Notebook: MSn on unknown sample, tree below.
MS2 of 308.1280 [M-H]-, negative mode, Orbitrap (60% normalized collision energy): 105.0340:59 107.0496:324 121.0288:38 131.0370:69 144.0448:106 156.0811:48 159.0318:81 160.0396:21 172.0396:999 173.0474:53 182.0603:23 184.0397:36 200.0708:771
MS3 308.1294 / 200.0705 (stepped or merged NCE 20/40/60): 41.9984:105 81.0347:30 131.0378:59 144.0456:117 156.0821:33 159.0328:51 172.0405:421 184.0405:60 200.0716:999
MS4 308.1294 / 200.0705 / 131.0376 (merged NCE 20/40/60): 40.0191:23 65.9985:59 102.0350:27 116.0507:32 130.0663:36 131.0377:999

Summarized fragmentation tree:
C19H18NO3-, minus C7H8O gives C12H10NO2-, minus C4H5O gives C8H5NO-
Q: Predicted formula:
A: C19H19NO3
Q: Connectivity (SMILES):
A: O=c1c(CCCOCc2ccccc2)c(O)[nH]c2ccccc12
